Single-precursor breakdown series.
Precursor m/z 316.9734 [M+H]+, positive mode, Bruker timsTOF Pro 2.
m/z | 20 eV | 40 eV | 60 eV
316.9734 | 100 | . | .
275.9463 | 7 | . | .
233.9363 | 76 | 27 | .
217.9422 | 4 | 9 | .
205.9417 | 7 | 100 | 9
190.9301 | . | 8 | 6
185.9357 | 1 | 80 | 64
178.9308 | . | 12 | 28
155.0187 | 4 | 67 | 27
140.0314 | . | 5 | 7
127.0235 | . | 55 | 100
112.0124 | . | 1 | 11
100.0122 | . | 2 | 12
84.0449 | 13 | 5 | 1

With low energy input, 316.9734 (C11H8BrF2N2O2+) is the prominent product ion; with high energy input, 127.0235 (C6H3F2N+) is.
{"fragments": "233.9363 C7H3BrF2NO+, 205.9417 C6H3BrF2N+, 155.0187 C7H3F2NO+, 127.0235 C6H3F2N+, 112.0124 C6H2F2+, 84.0449 C4H6NO+", "formula": "C11H7BrF2N2O2", "smiles": "Cc1cc(C(=O)Nc2cc(F)cc(F)c2Br)on1"}
